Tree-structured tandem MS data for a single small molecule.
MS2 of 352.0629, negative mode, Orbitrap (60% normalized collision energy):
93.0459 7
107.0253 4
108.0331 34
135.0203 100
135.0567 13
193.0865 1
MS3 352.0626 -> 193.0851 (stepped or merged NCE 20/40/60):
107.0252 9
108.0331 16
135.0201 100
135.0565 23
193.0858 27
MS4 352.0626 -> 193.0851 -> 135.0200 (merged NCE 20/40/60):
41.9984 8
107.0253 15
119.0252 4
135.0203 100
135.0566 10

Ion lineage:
C16H16Cl2N3O2- -(C7H5Cl2)-> C9H11N3O2- -(C3H8N)-> C6H3N2O2-
Q: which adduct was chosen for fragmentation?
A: [M-H]-
Q: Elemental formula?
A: C16H17Cl2N3O2
Q: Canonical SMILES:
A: CC(N)CC(=O)Nc1ccc(=O)n(Cc2ccc(Cl)c(Cl)c2)c1
Q: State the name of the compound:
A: 3-amino-N-{1-[(3,4-dichlorophenyl)methyl]-6-oxo-1,6-dihydropyridin-3-yl}butanamide
